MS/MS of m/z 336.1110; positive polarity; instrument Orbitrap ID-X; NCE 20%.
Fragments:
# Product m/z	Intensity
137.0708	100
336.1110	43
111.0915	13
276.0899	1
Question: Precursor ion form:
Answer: [M+H]+
Question: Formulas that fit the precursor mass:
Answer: C16H18ClN3O3 (+0.2 ppm), C14H20ClF2N3S (+0.8 ppm), C9H18ClN9OS (-1.9 ppm), C8H16F3N5O6 (-4.6 ppm); 34 CHNOPSFCl formulas within 5 ppm
Question: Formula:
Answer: C16H18ClN3O3
Question: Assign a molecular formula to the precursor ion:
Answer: C16H19ClN3O3+
Question: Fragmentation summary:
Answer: 137.0708 C7H9N2O+, 111.0915 C6H11N2+
Question: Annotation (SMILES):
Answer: Cc1nn(C)c(C)c1C(=O)NC(CC(=O)O)c1cccc(Cl)c1
